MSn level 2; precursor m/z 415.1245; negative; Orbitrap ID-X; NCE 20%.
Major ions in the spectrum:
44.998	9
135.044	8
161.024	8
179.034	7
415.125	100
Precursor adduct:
[M-H]-
So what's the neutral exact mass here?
416.1319
Candidate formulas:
C18H24O11 (-0.2 ppm), C21H14F2N8 (+2.0 ppm), C18H28Cl2F2O4 (-3.6 ppm), C18H21ClN8S (+4.7 ppm); 95 CHNOPSFCl formulas within 5 ppm
Which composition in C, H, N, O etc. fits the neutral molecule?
C18H24O11
Note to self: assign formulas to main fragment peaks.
179.034 C9H7O4-, 161.024 C9H5O3-, 135.044 C8H7O2-, 44.998 CHO2-
Double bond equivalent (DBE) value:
7
Ontology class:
Lipids and lipid-like molecules > Glycerolipids
Which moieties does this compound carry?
ester, phenol, alcohol, glycoside, benzene ring
Give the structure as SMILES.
O=C(C=Cc1ccc(O)c(O)c1)OCC(O)COC1OC(CO)C(O)C(O)C1O
Compound:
Regaloside C
Which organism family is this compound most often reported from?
Liliaceae
